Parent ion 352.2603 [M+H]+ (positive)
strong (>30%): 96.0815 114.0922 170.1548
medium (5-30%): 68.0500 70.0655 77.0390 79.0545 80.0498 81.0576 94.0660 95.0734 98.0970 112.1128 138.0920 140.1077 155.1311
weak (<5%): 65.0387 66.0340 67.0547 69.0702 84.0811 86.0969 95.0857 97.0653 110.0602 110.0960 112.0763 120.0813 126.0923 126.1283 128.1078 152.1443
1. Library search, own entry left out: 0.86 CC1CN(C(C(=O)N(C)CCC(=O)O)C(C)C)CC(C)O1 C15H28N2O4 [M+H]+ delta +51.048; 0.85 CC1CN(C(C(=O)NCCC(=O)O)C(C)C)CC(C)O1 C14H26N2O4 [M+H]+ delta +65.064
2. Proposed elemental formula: C19H33N3O3
3. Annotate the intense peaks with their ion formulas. 170.1548 C10H20NO+, 114.0922 C6H12NO+, 96.0815 C6H10N+, 81.0576 C5H7N+, 80.0498 C5H6N+
4. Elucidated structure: CCC(NC(=O)C(C(C)C)N1CC(C)OC(C)C1)c1c(C)noc1C
5. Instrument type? Bruker timsTOF Pro 2
6. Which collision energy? 60 eV
7. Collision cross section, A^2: 187.1
